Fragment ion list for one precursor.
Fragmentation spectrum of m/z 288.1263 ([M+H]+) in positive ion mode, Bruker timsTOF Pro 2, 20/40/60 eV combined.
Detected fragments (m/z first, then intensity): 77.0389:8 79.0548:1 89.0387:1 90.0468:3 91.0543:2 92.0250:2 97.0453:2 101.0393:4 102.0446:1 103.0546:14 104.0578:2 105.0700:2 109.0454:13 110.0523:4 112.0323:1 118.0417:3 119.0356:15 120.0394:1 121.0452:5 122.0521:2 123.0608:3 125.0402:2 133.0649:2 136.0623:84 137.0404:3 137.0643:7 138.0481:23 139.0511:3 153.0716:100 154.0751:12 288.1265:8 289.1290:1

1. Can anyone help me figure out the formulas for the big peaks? 153.0716 C9H10FO+, 136.0623 C5H6N5+, 119.0356 C5H3N4+, 109.0454 C7H6F+, 103.0546 C8H7+
2. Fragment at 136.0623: C5H6N5+
3. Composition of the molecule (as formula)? C14H14FN5O
4. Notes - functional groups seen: methoxy, benzene ring, imidazole, pyrimidine, aryl fluoride
5. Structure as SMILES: COc1ccc(C(C)Nc2ncnc3nc[nH]c23)cc1F
